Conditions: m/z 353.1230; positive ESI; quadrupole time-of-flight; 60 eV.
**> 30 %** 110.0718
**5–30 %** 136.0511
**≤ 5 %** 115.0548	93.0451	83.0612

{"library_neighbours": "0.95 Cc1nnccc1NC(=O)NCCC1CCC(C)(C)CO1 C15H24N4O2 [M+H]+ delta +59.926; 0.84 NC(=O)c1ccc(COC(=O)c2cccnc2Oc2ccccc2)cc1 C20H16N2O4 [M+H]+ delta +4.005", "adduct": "[M+H]+", "neutral_mass": "352.1147", "candidate_formulas": "C10H21Cl2F3N6 (+0.1 ppm), C16H15F3N4O2 (+2.9 ppm), C11H16N10O2S (-6.0 ppm), C18H18F2O5 (+9.9 ppm); 96 CHNOPSFCl formulas within 10 ppm", "formula": "C16H15F3N4O2", "precursor_ion": "C16H16F3N4O2+", "fragments": "136.0511 C6H6N3O+; 110.0718 C5H8N3+", "rdbe": "10", "smiles": "Cc1nnccc1NC(=O)NC1(c2cccc(OC(F)(F)F)c2)CC1", "name": "1-(3-methylpyridazin-4-yl)-3-{1-[3-(trifluoromethoxy)phenyl]cyclopropyl}urea"}
